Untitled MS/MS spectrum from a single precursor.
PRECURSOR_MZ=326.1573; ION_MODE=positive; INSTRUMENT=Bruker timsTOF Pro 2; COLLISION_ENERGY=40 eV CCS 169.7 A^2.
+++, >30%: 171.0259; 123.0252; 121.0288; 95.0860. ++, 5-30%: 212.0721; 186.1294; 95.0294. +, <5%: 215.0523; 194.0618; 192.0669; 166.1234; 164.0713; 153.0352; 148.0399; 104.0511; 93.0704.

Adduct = [M+H]+
Formula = C17H21F2NO3
Smiles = O=C(c1ccccc1OC(F)F)N1CCOC2(CCCCC2)C1
Name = 4-[2-(difluoromethoxy)benzoyl]-1-oxa-4-azaspiro[5.5]undecane
